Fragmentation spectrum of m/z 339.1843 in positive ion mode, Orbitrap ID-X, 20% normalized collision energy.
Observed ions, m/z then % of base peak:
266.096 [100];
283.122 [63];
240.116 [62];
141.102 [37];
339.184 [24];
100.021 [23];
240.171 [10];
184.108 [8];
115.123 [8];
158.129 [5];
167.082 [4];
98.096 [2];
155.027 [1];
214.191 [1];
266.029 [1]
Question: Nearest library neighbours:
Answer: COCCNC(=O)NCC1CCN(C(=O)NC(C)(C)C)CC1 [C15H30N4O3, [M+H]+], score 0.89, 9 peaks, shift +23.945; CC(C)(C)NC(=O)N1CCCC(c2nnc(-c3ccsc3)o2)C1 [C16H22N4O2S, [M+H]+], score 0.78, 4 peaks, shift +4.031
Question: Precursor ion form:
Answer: [M+H]+
Question: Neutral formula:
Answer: C16H26N4O2S
Question: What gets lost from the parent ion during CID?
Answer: C4H8 (butene) to 283.122
Question: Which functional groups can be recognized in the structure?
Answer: urea, piperidine, thiophene
Question: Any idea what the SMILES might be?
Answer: CC(C)(C)NC(=O)N1CCC(CNC(=O)Nc2cccs2)CC1
